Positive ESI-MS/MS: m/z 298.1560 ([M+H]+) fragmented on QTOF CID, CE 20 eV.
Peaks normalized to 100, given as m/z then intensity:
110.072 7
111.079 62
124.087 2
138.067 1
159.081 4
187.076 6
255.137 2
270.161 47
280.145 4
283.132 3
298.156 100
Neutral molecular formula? C17H19N3O2. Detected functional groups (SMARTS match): aniline nitrogen; benzene ring; pyrazole. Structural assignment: CCc1ccc2c(CN(C)c3ccn(C)n3)cc(=O)oc2c1.
